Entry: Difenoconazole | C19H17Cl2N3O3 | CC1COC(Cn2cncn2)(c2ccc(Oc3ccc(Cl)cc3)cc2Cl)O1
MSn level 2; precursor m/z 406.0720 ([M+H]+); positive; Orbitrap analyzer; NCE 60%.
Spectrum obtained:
251.003  100 / 188.039  32 / 223.008  18 / 152.062  14 / 187.031  11 / 264.982  8 / 174.102  6 / 153.070  6 / 181.065  6
